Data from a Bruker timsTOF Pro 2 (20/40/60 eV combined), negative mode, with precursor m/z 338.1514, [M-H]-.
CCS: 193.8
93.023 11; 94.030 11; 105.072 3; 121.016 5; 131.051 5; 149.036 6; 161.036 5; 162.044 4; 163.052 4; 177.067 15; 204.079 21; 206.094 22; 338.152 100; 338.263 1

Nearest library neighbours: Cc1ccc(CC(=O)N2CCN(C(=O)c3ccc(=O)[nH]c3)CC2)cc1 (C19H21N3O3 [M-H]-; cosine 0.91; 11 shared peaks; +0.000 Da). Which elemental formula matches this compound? C19H21N3O3. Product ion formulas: 206.094 C10H12N3O2-; 204.079 C10H10N3O2-; 177.067 C9H9N2O2-; 161.036 C8H5N2O2-; 149.036 C7H5N2O2-; 131.051 C9H7O-; 94.030 C5H4NO-; 93.023 C5H3NO-. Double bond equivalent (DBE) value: 11. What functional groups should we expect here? amide; benzene ring; pyridine; piperazine. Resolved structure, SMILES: Cc1ccccc1CC(=O)N1CCN(C(=O)c2ccc(=O)[nH]c2)CC1.
